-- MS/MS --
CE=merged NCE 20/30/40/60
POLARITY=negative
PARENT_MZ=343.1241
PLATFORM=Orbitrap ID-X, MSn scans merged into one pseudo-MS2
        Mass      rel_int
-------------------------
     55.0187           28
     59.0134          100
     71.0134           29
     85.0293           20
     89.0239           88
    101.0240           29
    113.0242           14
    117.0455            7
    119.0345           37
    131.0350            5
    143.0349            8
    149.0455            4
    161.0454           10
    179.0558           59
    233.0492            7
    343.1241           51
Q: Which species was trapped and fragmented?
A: [M-H]-
Q: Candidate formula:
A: C17H20N4O2S
Q: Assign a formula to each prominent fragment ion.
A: 233.0492 C10H9N4OS-; 55.0187 C3H3O-
Q: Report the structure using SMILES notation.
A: O=C(Nc1sc(Nc2ccccc2)nc1C(N)=O)C1CCCCC1
